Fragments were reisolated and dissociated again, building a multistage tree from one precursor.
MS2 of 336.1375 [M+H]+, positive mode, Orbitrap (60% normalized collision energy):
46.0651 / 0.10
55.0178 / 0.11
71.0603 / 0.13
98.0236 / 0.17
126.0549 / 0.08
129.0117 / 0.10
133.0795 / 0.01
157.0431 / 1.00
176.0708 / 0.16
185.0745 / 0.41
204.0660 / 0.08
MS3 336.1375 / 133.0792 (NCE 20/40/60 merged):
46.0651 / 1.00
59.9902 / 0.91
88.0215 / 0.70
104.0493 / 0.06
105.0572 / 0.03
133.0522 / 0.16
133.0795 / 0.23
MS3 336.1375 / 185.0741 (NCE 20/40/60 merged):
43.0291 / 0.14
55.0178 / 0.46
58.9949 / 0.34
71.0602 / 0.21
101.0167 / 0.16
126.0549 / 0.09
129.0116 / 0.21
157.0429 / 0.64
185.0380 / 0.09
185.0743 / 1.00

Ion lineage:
C16H22N3O3S+, minus C11H9NO3 gives C5H13N2S+
C16H22N3O3S+, minus C8H9NO2 gives C8H13N2OS+
1. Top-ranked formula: C16H21N3O3S
2. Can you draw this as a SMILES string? CCN=C1SC(C(=O)Nc2ccccc2OC)CC(=O)N1CC
